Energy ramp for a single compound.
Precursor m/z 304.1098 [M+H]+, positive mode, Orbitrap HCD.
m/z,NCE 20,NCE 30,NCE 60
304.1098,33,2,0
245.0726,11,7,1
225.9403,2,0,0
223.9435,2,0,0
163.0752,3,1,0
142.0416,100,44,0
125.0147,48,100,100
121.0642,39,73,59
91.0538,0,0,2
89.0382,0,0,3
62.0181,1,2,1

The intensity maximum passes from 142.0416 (C7H9ClN+) at low energy to 125.0147 (C7H6Cl+) at high energy.
fragments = 142.0416 C7H9ClN+, 125.0147 C7H6Cl+, 121.0642 C8H9O+
formula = C17H18ClNO2
smiles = COc1ccc(CCC(=O)NCc2ccccc2Cl)cc1
name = N-(2-chlorobenzyl)-3-(4-methoxyphenyl)propanamide
